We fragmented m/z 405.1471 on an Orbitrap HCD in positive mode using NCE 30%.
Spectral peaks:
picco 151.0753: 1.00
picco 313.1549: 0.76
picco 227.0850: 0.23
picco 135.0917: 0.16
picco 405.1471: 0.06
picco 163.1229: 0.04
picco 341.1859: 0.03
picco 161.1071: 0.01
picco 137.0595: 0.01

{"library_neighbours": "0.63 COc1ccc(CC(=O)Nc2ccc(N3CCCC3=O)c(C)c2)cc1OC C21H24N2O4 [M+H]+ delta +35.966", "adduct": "[M+H]+", "neutral_mass": "404.1406", "formula": "C20H24N2O5S", "neutral_losses": "O2S (sulfur dioxide) to 341.1859", "groups": "amide; methoxy; aniline nitrogen; sulfonamide; benzene ring", "smiles": "COc1ccc(CC(=O)Nc2cc(N3CCCS3(=O)=O)ccc2C)cc1OC"}
